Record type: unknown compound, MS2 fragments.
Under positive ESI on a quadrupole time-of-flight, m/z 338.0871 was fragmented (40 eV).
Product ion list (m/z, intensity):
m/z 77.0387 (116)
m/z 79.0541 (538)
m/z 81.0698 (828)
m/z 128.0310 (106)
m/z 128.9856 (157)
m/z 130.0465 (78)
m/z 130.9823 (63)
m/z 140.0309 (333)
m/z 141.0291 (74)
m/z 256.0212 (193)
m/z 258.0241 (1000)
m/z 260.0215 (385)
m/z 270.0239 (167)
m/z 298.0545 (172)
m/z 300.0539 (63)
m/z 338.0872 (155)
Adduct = [M+H]+
Precursor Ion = C16H15ClF2N3O+
Fragments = 270.0239 C11H7ClF2N3O+, 258.0241 C10H7ClF2N3O+, 128.9856 C4H2ClN2O+, 81.0698 C6H9+, 79.0541 C6H7+, 77.0387 C6H5+
Formula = C16H14ClF2N3O
Groups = benzene ring, pyrrolidine, aryl fluoride, aryl chloride
Smiles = c1c(F)ccc(-n2ncc(N3CC4CC3(C)C4)c(Cl)c2=O)c1F
